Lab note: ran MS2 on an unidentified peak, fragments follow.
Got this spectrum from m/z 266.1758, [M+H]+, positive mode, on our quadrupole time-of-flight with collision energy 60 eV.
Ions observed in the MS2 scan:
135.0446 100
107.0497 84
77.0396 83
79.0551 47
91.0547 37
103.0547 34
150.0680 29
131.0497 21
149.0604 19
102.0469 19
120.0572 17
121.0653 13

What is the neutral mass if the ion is [M+H]+? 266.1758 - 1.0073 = 265.1685 Da.
Candidates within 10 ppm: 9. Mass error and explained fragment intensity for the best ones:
C15H23NO3 +2.8 ppm, 70%
C13H20FN5 -6.6 ppm, 18%
C9H24N5O2P +6.6 ppm, 30%
C8H20FN7O2 +8.6 ppm, 21%
C15H23NO3 (+2.8 ppm, RDBE 5) gives the best fit to the product ions.
Assigned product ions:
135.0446 C8H7O2+, loss of C7H17NO
107.0497 C7H7O+, loss of C8H17NO2
91.0547 C7H7+, loss of C8H17NO3; benzyl/tropylium
79.0551 C6H7+, loss of C9H17NO3
77.0396 C6H5+, loss of C9H19NO3; phenyl
Assigned: [1-({[1-(2,3-dimethoxyphenyl)ethyl]amino}methyl)cyclopropyl]methanol / C15H23NO3 / COc1cccc(C(C)NCC2(CO)CC2)c1OC
